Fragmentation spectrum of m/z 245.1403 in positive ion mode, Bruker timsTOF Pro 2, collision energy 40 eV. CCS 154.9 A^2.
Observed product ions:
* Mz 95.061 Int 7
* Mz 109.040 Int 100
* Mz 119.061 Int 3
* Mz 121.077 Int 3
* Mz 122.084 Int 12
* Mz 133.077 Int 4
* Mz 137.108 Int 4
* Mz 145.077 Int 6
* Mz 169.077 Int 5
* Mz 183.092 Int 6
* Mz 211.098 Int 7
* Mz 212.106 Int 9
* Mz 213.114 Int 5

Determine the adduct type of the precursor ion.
[M+H]+
Determine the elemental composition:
C13H16N4O
Identify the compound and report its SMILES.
c1ccc(NC(=O)c2cc(C)n[nH]2)c(N(C)C)c1
